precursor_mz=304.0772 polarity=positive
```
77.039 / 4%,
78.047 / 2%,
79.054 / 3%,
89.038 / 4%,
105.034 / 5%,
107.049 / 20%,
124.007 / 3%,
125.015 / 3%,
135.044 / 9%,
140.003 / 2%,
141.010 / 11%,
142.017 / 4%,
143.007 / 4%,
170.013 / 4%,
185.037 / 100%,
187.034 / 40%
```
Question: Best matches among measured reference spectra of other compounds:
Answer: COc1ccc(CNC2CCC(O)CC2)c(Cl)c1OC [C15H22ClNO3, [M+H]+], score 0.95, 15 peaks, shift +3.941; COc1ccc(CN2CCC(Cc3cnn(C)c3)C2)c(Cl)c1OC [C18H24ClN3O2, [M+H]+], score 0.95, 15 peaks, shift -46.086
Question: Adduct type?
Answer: [M+H]+
Question: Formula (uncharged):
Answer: C13H18ClNO3S
Question: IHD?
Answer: 5
Question: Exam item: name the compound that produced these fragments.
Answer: 4-[(2-chloro-3,4-dimethoxyphenyl)methyl]-1lambda4-thiomorpholin-1-one
Question: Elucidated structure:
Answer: COc1ccc(CN2CCS(=O)CC2)c(Cl)c1OC
Question: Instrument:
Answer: Bruker timsTOF Pro 2
Question: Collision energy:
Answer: 20/40/60 eV combined
Question: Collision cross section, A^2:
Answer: 166.0
